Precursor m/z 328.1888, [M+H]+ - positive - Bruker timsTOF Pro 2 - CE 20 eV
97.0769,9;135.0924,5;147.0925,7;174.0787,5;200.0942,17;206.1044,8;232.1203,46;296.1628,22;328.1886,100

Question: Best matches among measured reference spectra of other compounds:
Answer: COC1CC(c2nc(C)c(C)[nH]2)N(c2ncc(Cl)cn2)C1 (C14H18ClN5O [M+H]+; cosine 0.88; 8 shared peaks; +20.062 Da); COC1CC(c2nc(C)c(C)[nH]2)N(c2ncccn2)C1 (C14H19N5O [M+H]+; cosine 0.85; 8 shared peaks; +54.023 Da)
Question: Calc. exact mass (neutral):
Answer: 327.1808
Question: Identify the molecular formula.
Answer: C16H21N7O
Question: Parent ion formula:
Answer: C16H22N7O+
Question: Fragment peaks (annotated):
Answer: 296.1628 C15H18N7+, 232.1203 C11H14N5O+, 206.1044 C9H12N5O+, 200.0942 C10H10N5+, 97.0769 C5H9N2+
Question: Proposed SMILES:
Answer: COC1CC(c2nc(C)c(C)[nH]2)N(c2cc3nncn3c(C)n2)C1
